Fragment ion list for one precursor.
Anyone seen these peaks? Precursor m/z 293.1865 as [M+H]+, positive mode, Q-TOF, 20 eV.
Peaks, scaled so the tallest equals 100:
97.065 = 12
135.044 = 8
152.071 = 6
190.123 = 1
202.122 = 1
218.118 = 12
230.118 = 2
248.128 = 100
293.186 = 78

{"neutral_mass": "292.1787", "formula": "C16H24N2O3", "smiles": "CN(C)C1(CNC(=O)c2occ3c2CCC3)CCOCC1"}
